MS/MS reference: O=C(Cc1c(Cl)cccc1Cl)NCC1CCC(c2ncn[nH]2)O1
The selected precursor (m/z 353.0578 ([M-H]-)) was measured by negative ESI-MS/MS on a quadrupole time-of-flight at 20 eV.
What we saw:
158.9777:339 167.0948:286 193.0734:816 194.0815:21 317.0835:33 353.0573:999
CCS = 186.7
